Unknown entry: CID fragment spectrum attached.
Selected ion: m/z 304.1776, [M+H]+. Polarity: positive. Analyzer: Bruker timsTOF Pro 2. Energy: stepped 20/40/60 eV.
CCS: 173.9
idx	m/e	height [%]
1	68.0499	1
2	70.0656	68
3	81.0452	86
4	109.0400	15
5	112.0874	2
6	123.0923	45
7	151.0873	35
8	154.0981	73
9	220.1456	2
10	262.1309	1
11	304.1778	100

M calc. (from [M+H]+): 304.1776 - 1.0073 = 303.1703 Da
14 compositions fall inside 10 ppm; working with C15H21N5O2 (+2.6 ppm; RDBE 8).
Explained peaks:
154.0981 C7H12N3O+, loss of C8H10N2O
151.0873 C8H11N2O+, loss of C7H11N3O
123.0923 C7H11N2+, loss of C8H11N3O2
109.0400 C5H5N2O+, loss of C10H17N3O
81.0452 C4H5N2+, loss of C11H17N3O2
70.0656 C4H8N+, loss of C11H14N4O2; pyrrolinium (proline/pyrrolidine immonium)
Pieces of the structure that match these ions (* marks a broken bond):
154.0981 *N1CCCC1c1noc(C)n1
151.0873 *C(=O)Cc1ccn(C(C)C)n1
123.0923 *Cc1ccn(C(C)C)n1
81.0452 *Cc1ccn(*)n1
Pretty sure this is Cc1nc(C2CCCN2C(=O)Cc2ccn(C(C)C)n2)no1 - formula checks out as C15H21N5O2.
